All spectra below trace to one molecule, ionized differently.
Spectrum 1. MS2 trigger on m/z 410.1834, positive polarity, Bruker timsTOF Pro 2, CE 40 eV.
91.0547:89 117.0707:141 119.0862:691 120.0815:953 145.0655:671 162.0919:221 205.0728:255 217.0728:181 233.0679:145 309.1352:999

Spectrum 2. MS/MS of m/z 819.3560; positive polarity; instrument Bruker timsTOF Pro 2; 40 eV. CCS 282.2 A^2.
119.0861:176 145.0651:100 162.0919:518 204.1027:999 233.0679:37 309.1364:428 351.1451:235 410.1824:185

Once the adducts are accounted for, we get 409.1761 from 410.1834 as [M+H]+; 409.1744 from 819.3560 as [2M+H]+.
{"formula": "C21H23N5O4", "fragments": "from the [2M+H]+ precursor, 410.1824 C21H24N5O4+; 351.1451 C19H19N4O3+; 204.1027 C12H14NO2+; 162.0919 C10H12NO+; 119.0861 C9H11+", "smiles": "CC(=O)NC(CC(=O)Nc1cnc2c(c1)c(=O)n(C)c(=O)n2C)c1ccc(C)cc1", "name": "N-{1,3-dimethyl-2,4-dioxo-1H,2H,3H,4H-pyrido[2,3-d]pyrimidin-6-yl}-3-acetamido-3-(4-methylphenyl)propanamide"}
